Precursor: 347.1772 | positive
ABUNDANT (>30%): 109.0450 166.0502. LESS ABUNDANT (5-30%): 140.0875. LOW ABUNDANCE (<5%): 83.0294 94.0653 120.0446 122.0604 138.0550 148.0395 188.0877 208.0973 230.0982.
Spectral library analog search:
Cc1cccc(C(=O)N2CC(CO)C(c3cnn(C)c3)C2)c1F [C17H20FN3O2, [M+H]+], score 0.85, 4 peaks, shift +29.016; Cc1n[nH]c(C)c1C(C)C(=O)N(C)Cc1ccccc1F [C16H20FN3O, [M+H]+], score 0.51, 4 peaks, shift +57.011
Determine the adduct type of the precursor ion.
[M+H]+
Possible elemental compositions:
C12H23FN8OS (-0.1 ppm), C19H23FN2O3 (+1.9 ppm), C10H28FN6O2PS (-4.9 ppm), C17H20F2N6 (-5.3 ppm), C14H29F3N2S2 (-7.2 ppm); 57 CHNOPSFCl formulas within 10 ppm
What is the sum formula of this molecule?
C19H23FN2O3
Connectivity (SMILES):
Cc1[nH]c(C(=O)N(C)Cc2ccccc2F)c(C)c1C(=O)OC(C)C
Instrument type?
Bruker timsTOF Pro 2
Energy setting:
40 eV
Collision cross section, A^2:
184.1
